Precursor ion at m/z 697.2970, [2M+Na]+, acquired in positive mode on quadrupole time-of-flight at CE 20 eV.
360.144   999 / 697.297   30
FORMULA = C18H19N5O2
FRAGMENTS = 360.144 C18H19N5NaO2+
